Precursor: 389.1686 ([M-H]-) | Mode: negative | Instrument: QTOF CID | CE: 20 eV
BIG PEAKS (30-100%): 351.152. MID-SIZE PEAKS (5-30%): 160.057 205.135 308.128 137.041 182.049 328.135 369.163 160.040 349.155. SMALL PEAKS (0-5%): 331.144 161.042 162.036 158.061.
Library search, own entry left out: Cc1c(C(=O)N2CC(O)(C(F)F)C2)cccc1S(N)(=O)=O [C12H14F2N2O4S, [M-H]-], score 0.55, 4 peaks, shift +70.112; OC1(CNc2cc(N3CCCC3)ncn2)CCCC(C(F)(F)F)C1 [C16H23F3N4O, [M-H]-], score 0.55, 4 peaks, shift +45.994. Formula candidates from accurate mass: C21H24F2N2O3 (+1.0 ppm), C16H28ClFN6S (-2.6 ppm), C10H28FN8O3PS (+8.2 ppm), C18H28ClFN2O4 (+9.5 ppm); 102 CHNOPSFCl formulas within 10 ppm. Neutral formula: C21H24F2N2O3. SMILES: COCC(C)(NC(=O)CC(NC(C)=O)c1c(F)cccc1F)c1ccccc1.
